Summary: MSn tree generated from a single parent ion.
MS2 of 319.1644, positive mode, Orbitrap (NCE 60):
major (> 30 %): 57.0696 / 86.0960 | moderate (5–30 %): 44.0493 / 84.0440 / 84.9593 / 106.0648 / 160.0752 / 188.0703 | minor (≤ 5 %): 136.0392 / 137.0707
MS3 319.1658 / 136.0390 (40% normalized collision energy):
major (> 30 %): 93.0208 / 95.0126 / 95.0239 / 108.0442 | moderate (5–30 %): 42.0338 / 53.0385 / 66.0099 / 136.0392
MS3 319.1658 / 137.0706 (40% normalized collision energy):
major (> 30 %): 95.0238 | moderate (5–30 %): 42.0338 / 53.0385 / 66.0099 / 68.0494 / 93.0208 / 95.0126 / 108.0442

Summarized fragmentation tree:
C17H23N2O4+, minus C10H17NO2 gives C7H6NO2+
C17H23N2O4+, minus C10H14O3 gives C7H9N2O+
Adduct: [M+H]+
Formula: C17H22N2O4
Smiles: Cc1ccc(NC(=O)C2CC(=O)N(CC(C)C)C2)cc1C(=O)O
